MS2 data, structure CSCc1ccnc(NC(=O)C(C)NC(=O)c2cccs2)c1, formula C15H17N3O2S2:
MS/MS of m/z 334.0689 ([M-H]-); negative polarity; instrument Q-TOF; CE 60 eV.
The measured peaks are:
82.997:43 94.997:13 105.046:23 106.054:100 107.062:81 120.997:4 121.001:2 138.026:3 153.049:8
Collision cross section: 185.4
